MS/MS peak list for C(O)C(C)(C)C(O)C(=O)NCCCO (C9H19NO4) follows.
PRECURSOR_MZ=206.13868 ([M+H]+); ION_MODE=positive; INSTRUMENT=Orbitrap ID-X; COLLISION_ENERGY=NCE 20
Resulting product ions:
58.06510:10%
74.02356:8%
76.07560:100%
102.05491:25%
103.07528:5%
170.11766:17%
188.12819:33%
206.13869:51%
